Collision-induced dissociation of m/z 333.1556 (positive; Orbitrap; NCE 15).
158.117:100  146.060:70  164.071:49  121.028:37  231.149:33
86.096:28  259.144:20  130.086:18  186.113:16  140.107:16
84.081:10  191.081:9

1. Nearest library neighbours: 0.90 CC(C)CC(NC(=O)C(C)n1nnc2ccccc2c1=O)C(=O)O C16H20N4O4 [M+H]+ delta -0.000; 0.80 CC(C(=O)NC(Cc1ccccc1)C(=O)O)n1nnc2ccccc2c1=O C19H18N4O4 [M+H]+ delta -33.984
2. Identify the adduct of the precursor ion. [M+H]+
3. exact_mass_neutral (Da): 332.1485
4. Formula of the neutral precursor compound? C16H20N4O4
5. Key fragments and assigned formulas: 186.113 C9H16NO3+; 158.117 C8H16NO2+; 130.086 C6H12NO2+; 121.028 C7H5O2+; 86.096 C5H12N+
6. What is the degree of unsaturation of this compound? 9
7. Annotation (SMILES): CCC(C)C(NC(=O)C(C)n1nnc2ccccc2c1=O)C(=O)O
8. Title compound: EiM07-17605
